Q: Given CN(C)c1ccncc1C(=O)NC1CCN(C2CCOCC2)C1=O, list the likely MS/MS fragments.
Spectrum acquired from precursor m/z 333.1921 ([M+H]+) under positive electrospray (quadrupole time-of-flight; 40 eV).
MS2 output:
149.0718 1000 = C8H9N2O+ | 121.0766 102 = C7H9N2+ | 192.1141 102 = C10H14N3O+ | 92.0501 24 = C6H6N+ | 94.0657 22 = C6H8N+
